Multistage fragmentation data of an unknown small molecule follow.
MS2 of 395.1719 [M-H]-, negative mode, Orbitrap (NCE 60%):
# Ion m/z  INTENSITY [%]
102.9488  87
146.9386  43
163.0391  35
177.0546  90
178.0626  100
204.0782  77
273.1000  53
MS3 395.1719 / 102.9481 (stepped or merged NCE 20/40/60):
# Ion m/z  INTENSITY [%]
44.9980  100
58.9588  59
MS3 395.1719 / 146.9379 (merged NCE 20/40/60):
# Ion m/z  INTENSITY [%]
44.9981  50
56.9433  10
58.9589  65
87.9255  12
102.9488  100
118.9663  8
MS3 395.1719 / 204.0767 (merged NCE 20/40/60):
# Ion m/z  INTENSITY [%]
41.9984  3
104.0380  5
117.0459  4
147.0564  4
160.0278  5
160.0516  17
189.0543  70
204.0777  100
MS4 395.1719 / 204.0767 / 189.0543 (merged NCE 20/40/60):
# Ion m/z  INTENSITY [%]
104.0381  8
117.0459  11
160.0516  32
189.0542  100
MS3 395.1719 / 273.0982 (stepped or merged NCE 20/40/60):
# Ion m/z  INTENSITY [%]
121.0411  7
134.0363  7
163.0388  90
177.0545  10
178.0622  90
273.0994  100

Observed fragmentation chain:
C21H23N4O4-, minus C11H13NO2 gives C10H10N3O2-, minus CH3 gives C9H7N3O2-
C21H23N4O4-, minus C8H10O gives C13H13N4O3-
{"formula": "C21H24N4O4", "smiles": "c1(CNC(=O)c2cc3c(=O)n(C)c(=O)n(C)c3n2CC2CCCO2)ccccc1"}
